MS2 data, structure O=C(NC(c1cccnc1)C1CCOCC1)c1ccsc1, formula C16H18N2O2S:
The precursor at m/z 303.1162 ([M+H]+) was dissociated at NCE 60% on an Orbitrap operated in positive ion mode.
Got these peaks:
80.0493 9 C5H6N+
85.0105 3 C4H5S+
92.0493 20 C6H6N+
93.0571 16 C6H7N+
94.0649 3 C6H8N+
107.0602 100 C6H7N2+
110.9897 79 C5H3OS+
117.0571 6 C8H7N+
118.0650 7 C8H8N+
130.0651 7 C9H8N+
131.0728 8 C9H9N+
132.0806 5 C9H10N+
143.0728 3 C10H9N+
144.0807 4 C10H10N+
146.0963 17 C10H12N+
148.0756 7 C9H10NO+
148.1120 5 C10H14N+
176.1071 12 C11H14NO+
201.0484 2 C11H9N2S+
218.0511 2 C11H10N2OS+
